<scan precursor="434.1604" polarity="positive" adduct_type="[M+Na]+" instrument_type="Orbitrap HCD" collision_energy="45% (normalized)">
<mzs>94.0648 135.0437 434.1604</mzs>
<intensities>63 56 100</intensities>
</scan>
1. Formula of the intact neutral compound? C20H29NO6S
2. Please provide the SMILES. COC(=O)C1CCN(S(=O)(=O)CCCOc2cccc3c2OC(C)(C)C3)CC1
